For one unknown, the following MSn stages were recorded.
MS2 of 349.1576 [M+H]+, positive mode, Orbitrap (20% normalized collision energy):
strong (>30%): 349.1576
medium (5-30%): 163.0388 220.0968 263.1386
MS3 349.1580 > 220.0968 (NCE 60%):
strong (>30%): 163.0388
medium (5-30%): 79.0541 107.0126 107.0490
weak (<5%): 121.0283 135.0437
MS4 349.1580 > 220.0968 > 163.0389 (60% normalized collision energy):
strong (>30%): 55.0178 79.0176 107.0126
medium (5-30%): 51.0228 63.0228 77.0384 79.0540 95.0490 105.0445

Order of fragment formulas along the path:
C18H25N2O3S+ -(C6H11NS)-> C12H14NO3+ -(C3H7N)-> C9H7O3+
{"formula": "C18H24N2O3S", "smiles": "O=C(c1cccc2c1OCCO2)N1CCCN(C2CCSC2)CC1"}
